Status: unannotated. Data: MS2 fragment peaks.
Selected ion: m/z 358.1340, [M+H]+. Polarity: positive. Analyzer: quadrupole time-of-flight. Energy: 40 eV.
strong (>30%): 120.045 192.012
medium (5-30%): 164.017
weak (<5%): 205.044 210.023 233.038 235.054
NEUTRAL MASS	357.1259
PRECURSOR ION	C17H20N5O2S+
FRAGMENTS	233.038 C11H9N2O2S+; 192.012 C9H6NO2S+; 164.017 C8H6NOS+
FORMULA	C17H19N5O2S
RDBE	11
GROUPS	amide, piperidine, furan, thiazole
SMILES	Cc1ccc(-c2nc(C(=O)N3CCCC(Cn4ccnn4)C3)cs2)o1
